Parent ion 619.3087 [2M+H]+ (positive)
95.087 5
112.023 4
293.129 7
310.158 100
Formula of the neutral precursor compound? C15H23N3O2S
What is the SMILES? O=C(c1ccc(CNC(C)=O)s1)N1CCCC(C)C1CN
Which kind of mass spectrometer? Bruker timsTOF Pro 2
Energy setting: 40 eV
Collision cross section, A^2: 240.4
